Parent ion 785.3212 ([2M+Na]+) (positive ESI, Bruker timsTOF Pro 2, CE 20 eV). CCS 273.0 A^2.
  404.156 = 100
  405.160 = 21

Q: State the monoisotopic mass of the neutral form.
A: 381.1664
Q: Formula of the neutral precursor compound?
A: C19H22F3N3O2
